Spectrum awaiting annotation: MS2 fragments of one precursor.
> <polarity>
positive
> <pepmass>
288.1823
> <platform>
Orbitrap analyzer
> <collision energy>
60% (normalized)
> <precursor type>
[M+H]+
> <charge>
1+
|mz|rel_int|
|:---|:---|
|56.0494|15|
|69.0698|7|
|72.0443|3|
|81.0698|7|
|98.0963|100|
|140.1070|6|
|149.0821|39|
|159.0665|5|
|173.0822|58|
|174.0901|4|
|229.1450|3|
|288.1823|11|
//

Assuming [M+H]+, subtracting the adduct gives 288.1823 - 1.0073 = 287.1750 Da for the neutral.
Filtering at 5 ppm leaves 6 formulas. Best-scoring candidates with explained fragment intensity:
C15H21N5O +1.4 ppm, 100%
C12H22FN5O2 -2.5 ppm, 57%
C13H26N3O2P -4.3 ppm, 56%
C14H26ClN3O -4.9 ppm, 56%
Of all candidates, C15H21N5O explains the product ions best (+1.4 ppm, RDBE 8).
Key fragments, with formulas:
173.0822 C9H9N4+, loss of C6H13NO
149.0821 C7H9N4+, loss of C8H13NO
140.1070 C8H14NO+, loss of C7H8N4
98.0963 C6H12N+, loss of C9H10N4O
81.0698 C6H9+, loss of C9H13N5O
69.0698 C5H9+, loss of C10H13N5O
56.0494 C3H6N+, loss of C12H16N4O
Suggested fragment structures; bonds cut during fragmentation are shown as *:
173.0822 *CC(*)N(C)c1ncnc2[nH]ccc12
149.0821 *N(C)c1ncnc2[nH]ccc12
140.1070 *C1CN(C(C)=O)CCC1C
98.0963 *C1CN(*)CCC1C
These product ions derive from CC(=O)N1CCC(C)C(N(C)c2ncnc3[nH]ccc23)C1, molecular formula C15H21N5O.
